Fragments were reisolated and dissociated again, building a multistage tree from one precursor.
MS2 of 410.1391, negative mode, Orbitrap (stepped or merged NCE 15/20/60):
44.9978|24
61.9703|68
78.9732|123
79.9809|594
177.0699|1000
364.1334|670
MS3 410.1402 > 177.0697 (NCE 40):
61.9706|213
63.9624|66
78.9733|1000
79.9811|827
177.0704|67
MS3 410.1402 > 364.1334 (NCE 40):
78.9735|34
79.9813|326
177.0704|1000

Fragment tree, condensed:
C18H24N3O6S- -(C12H11NO4)-> C6H13N2O2S-
C18H24N3O6S- -(CH2O2)-> C17H22N3O4S-
Which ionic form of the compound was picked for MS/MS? [M+HCOO]-
Formula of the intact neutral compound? C17H23N3O4S
Canonical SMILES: Cc1oc2ccccc2c1CNC(=O)N1CCC(CS(N)(=O)=O)CC1
